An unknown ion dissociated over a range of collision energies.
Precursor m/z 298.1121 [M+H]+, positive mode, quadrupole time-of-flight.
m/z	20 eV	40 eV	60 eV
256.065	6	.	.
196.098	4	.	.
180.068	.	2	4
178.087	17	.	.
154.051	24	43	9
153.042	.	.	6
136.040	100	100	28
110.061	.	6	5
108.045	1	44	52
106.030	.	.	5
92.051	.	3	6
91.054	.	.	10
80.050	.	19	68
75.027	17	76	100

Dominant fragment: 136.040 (C7H6NO2+) at low energy, 75.027 (C3H7S+) at high energy.
{"fragments": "178.087 C10H12NO2+, 154.051 C7H8NO3+, 136.040 C7H6NO2+, 108.045 C6H6NO+, 75.027 C3H7S+", "formula": "C14H19NO4S", "smiles": "CSC(C)C(=O)Nc1cc(C(=O)O)ccc1OC(C)C"}
